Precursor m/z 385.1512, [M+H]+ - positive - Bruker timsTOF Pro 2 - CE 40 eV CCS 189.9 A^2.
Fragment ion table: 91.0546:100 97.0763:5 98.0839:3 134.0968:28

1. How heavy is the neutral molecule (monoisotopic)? 384.1432
2. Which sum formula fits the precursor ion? C17H23F2N4O2S+
3. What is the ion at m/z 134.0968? C9H12N+
4. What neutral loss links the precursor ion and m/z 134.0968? C8H11F2N3O2S
5. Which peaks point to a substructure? 91.0546 = benzyl/tropylium
6. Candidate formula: C17H22F2N4O2S
7. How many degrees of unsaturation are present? 8
8. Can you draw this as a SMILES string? CC1CN(Cc2ccccc2)CCN1S(=O)(=O)c1cnn(CC(F)F)c1
9. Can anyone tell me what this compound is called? 4-benzyl-1-{[1-(2,2-difluoroethyl)-1H-pyrazol-4-yl]sulfonyl}-2-methylpiperazine
